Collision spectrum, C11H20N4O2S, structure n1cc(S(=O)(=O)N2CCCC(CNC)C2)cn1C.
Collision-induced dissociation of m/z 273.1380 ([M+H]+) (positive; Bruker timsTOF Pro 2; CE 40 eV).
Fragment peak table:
peak_mz = np.array([82.066, 96.081, 97.040, 97.089, 145.007, 188.049, 242.097])
int = np.array([6, 5, 6, 2, 100, 5, 2])
ann = ["C5H8N+", "C6H10N+", "", "C6H11N+", "C4H5N2O2S+", "C6H10N3O2S+", "C10H16N3O2S+"]
CCS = 160.3
